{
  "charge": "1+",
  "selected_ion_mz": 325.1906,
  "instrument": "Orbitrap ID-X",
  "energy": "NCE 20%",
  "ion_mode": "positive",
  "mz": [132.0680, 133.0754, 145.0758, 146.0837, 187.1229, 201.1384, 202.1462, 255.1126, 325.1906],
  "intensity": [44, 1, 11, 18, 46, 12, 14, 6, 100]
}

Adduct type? [M+H]+
State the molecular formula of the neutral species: C20H24N2O2
Count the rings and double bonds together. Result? 10
Detected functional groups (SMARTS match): methoxy, benzene ring, imidazole
SMILES: CCC(C)Cn1c(COc2ccc(OC)cc2)nc2ccccc21
Which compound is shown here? 2-[(4-methoxyphenoxy)methyl]-1-(2-methylbutyl)-1H-benzimidazole
